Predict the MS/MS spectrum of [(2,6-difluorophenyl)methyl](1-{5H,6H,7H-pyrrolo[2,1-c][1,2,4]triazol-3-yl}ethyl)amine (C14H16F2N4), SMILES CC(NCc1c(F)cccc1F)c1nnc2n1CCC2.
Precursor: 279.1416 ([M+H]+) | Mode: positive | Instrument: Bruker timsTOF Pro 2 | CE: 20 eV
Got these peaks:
110.072 100 C5H8N3+
127.036 8 C7H5F2+
170.078 45 C9H10F2N+
279.142 4 C14H17F2N4+
CCS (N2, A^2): 157.7
